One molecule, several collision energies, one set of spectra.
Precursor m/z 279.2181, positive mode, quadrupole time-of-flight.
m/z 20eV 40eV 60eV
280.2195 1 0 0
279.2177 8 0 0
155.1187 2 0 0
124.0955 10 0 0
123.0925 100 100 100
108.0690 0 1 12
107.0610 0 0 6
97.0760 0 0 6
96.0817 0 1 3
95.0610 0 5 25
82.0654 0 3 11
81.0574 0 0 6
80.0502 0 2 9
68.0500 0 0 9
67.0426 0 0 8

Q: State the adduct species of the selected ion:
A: [M+H]+
Q: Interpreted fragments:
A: 123.0925 C7H11N2+; 108.0690 C6H8N2+; 95.0610 C5H7N2+; 82.0654 C5H8N+
Q: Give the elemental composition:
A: C15H26N4O
Q: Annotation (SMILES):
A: c1c(CN2CCCC(CC(N)=O)CC2)c(CC)nn1C
